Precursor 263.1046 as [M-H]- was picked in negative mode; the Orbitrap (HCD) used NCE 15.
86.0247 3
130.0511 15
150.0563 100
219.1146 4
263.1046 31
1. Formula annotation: C13H16N2O4
2. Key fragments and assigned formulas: 219.1146 C12H15N2O2-; 150.0563 C8H8NO2-; 130.0511 C5H8NO3-
3. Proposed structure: O=C(O)C1COCCN1C(=O)CCc1cccnc1
